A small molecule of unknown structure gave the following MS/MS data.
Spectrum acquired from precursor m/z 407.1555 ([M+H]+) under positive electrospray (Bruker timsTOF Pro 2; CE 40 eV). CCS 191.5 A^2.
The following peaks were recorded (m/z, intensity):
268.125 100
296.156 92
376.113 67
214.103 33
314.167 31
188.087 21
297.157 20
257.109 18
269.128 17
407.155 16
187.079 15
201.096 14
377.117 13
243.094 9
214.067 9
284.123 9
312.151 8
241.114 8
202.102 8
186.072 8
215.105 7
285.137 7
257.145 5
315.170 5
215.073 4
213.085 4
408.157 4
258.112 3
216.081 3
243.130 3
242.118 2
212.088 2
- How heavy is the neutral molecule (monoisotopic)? 406.1475
- Identify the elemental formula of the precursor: C19H24FN4O3S+
- Which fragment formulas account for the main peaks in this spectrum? 376.113 C18H19FN3O3S+; 296.156 C18H19FN3+; 268.125 C16H15FN3+
- Neutral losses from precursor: CH5N (methylamine) to 376.113
- Formula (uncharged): C19H23FN4O3S
- What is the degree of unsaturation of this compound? 10
- Elucidated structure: CNS(=O)(=O)NC1CCN(C(=O)c2cc(C3CC3)nc3ccc(F)cc23)CC1
